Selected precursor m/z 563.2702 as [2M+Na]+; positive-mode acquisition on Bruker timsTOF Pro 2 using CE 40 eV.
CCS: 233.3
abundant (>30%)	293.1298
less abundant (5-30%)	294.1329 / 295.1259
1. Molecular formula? C13H22N2O2S
2. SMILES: CCC(O)CCNC(=O)NC(C)c1ccc(C)s1
